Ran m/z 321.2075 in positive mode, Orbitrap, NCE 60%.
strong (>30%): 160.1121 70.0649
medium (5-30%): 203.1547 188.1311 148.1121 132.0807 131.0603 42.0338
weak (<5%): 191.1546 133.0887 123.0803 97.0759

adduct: [M+H]+
neutral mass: 320.2001
precursor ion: C20H25N4+
fragments: 188.1311 C12H16N2+; 160.1121 C11H14N+; 148.1121 C10H14N+; 132.0807 C9H10N+; 70.0649 C4H8N+
formula: C20H24N4
smiles: Cc1ccc(N2CCN(Cc3nc4ccccc4[nH]3)CC2)cc1C
